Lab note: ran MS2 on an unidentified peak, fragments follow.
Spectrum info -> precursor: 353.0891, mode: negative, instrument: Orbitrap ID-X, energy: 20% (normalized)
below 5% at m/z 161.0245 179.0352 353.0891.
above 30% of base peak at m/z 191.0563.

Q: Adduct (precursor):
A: [M-H]-
Q: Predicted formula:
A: C16H18O9
Q: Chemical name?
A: 1-Caffeoylquinic acid
Q: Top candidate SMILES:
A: C(=O)(O)C1(OC(=O)C=Cc2ccc(O)c(O)c2)CC(O)C(O)C(O)C1
